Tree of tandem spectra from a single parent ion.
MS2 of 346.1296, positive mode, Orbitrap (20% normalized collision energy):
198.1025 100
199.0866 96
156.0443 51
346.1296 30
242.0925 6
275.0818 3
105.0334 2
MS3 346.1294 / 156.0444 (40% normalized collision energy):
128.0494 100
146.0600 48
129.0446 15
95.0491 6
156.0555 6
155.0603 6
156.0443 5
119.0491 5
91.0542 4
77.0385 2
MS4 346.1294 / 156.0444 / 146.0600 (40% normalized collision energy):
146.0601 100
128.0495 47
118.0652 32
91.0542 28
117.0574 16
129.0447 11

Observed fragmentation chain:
C19H16N5O2+, minus C9H10N4O gives C10H6NO+
{"adduct": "[M+H]+", "formula": "C19H15N5O2", "smiles": "O=C(NCCn1nnc2ccccc2c1=O)c1ccc2ncccc2c1"}
